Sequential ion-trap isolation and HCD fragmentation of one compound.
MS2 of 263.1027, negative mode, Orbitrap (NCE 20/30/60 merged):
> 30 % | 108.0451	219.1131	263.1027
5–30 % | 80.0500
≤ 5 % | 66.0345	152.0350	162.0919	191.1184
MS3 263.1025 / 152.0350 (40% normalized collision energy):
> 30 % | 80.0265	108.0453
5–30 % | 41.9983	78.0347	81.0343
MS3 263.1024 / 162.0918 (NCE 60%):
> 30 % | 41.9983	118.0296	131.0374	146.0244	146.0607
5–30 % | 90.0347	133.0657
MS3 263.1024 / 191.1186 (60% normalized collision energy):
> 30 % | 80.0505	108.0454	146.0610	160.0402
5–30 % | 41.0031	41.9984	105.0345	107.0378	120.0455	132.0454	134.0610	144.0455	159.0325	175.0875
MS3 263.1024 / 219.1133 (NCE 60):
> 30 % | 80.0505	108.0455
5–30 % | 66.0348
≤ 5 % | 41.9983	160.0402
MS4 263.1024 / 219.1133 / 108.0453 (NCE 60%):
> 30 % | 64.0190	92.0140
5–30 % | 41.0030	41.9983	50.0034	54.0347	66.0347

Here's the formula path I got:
C13H15N2O4-, minus C2O3 gives C11H15N2O-
C13H15N2O4-, minus CO2 gives C12H15N2O2-, minus C6H9NO gives C6H6NO-
Ionization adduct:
[M-H]-
Which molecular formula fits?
C13H16N2O4
Report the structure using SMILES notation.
Cn1ccc(C(=O)N2CCC(C(=O)O)CC2)cc1=O
